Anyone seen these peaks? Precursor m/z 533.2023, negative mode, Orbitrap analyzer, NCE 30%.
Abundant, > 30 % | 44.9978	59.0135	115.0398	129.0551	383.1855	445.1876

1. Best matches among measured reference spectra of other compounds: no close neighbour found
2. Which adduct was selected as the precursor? [M+HCOO]-
3. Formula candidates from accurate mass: C26H32O9 (-1.1 ppm), C24H38Cl2N2O2S (+2.0 ppm), C17H32ClF3N8OS (-4.0 ppm), C18H24F4N10O2 (+4.3 ppm); 140 CHNOPSFCl formulas within 5 ppm
4. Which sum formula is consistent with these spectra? C26H32O9
5. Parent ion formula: C27H33O11-
6. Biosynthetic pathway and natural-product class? Terpenoids; Triterpenoids; Limonoids
7. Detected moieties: lactone; ketone; alcohol; furan; epoxide
8. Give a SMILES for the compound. CC12C(=O)CC3C(C)(C)OC(=O)CC(O)C3(C)C1C(O)CC1(C)C(c3ccoc3)OC(=O)C3OC312
